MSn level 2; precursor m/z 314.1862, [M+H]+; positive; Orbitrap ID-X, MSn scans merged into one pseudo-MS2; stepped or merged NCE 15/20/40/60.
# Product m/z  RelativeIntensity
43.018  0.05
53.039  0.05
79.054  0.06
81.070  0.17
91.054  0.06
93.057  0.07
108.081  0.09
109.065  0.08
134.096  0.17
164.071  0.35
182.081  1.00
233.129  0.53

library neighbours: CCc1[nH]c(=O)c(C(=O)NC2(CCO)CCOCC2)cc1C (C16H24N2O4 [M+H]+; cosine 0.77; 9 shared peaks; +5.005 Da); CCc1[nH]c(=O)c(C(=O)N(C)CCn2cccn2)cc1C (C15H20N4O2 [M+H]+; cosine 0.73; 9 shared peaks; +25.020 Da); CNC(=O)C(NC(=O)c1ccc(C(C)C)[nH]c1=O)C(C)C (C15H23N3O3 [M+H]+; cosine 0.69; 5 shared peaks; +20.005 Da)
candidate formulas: C18H23N3O2 (-0.3 ppm), C9H25FN7O2P (-0.7 ppm), C8H21F2N9O2 (+0.9 ppm), C15H27ClF3N (+1.6 ppm), C12H29Cl2N5 (-3.4 ppm); 13 CHNOPSFCl formulas within 5 ppm
formula: C18H23N3O2
fragments: 233.129 C13H17N2O2+; 164.071 C9H10NO2+; 134.096 C9H12N+; 108.081 C7H10N+; 93.057 C6H7N+; 91.054 C7H7+; 79.054 C6H7+; 53.039 C4H5+
smiles: CCc1[nH]c(=O)c(C(=O)N2CCCC2c2cccn2C)cc1C
